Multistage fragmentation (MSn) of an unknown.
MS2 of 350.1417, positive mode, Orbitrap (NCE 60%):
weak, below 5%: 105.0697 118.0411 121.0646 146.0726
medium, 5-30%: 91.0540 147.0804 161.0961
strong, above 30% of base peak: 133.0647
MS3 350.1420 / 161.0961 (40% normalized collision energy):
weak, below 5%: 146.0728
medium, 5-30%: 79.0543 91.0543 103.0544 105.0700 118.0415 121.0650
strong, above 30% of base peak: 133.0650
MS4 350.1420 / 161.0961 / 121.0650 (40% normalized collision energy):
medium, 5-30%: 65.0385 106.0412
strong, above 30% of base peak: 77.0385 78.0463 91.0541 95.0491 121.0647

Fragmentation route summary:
C18H24NO4S+, minus C7H11NO3S gives C11H13O+, minus C3H4 gives C8H9O+
- How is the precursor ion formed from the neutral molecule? [M+H]+
- Elemental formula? C18H23NO4S
- What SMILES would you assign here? c1(C2(C(=O)N3CC4CCS(=O)(=O)C4C3)CCC2)ccc(OC)cc1
